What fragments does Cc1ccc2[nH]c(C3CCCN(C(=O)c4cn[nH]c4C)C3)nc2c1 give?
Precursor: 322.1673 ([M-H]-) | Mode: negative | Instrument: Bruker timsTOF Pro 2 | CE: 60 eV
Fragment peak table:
Dominant (over 30%): [145.077 [C9H9N2-]	157.078 [C10H9N2-]]
Intermediate (5 to 30%): [144.069 [C9H8N2-]	212.120 [C13H14N3-]	214.136 [C13H16N3-]]
Minor (up to 5%): [171.092 [C11H11N2-]]
